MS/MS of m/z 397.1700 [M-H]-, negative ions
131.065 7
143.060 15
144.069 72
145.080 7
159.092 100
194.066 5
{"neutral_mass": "398.1776", "formula": "C21H26N4O2S", "smiles": "C(=O)(Cn1c(CC)nc2ccccc21)NCC(c1cccs1)N1CCOCC1", "instrument": "Bruker timsTOF Pro 2", "collision_energy": "40 eV", "ccs": "194.9"}
